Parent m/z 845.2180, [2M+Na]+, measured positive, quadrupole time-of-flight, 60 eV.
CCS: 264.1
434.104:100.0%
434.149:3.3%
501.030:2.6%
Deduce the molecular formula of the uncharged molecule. C22H21NO5S. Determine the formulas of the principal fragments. 434.104 C22H21NNaO5S+.
